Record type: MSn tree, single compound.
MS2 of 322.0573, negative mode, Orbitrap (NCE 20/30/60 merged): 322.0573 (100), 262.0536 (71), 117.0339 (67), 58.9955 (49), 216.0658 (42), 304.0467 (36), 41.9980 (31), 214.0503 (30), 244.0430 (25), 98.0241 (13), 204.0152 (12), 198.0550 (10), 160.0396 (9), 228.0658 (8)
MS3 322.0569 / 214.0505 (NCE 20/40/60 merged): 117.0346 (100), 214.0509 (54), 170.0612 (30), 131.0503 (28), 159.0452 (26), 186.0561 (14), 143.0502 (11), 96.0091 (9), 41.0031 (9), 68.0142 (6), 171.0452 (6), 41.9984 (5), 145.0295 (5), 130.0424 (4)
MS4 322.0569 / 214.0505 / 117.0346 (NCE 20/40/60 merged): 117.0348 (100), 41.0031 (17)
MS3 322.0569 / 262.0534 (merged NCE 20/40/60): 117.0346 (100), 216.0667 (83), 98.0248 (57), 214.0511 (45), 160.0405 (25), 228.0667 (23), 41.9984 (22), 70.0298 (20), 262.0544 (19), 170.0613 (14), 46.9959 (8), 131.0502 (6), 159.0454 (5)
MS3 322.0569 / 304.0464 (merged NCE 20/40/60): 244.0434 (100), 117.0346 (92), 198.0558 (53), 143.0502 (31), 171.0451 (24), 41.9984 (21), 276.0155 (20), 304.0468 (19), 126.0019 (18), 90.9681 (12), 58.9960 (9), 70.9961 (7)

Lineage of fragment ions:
C15H16NO3S2-, minus C3H8S2 gives C12H8NO3-, minus C4H3NO2 gives C8H5O-
C15H16NO3S2-, minus C2H4S gives C13H12NO3S-
C15H16NO3S2-, minus H2O gives C15H14NO2S2-
Adduct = [M-H]-
Formula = C15H17NO3S2
Smiles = O=C(NCC1(O)CSCCSC1)c1cc2ccccc2o1
Name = N-[(6-Hydroxy-1,4-dithiepan-6-yl)methyl]-1-benzofuran-2-carboxamide
